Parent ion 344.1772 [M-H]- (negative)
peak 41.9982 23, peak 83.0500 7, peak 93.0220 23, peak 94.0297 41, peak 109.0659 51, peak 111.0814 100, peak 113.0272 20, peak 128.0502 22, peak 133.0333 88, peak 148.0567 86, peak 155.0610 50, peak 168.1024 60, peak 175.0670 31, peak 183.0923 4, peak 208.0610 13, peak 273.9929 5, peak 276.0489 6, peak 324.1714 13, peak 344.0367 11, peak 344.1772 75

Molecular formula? C19H24FN3O2
Neutral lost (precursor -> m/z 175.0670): C9H15NO2
Molecular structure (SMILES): Cn1cc(-c2ccc(F)c(C(=O)NCC3(C)CCCCC3O)c2)cn1
Instrument: Orbitrap ID-X, MSn scans merged into one pseudo-MS2
Which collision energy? merged NCE 20/30/40/60
